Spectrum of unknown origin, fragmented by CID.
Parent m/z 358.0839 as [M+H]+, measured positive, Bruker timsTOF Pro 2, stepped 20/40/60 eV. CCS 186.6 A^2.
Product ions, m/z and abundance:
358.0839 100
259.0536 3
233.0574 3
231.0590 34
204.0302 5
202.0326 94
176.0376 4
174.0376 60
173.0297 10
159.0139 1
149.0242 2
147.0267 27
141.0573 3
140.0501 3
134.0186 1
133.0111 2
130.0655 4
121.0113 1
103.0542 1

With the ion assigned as [M+H]+, the free molecule has mass 358.0839 - 1.0073 = 357.0766.
Mass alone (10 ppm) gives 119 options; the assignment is C15H14F3N3O2S, error +2.1 ppm, RDBE 9.
Fragment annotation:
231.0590 C12H11N2OS+, loss of C3H4F3NO
202.0326 C11H8NOS+, loss of C4H7F3N2O
174.0376 C10H8NS+, loss of C5H7F3N2O2
173.0297 C10H7NS+, loss of C5H8F3N2O2
Structural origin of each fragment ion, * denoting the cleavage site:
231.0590 *CNC(=O)c1ccc(-c2cccs2)nc1C
202.0326 *C(=O)c1ccc(-c2cccs2)nc1C
174.0376 *c1ccc(-c2cccs2)nc1C
173.0297 *c1ccc(-c2cccs2)nc1C
Record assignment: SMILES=Cc1nc(-c2cccs2)ccc1C(=O)NCC(=O)NCC(F)(F)F; formula=C15H14F3N3O2S
Closely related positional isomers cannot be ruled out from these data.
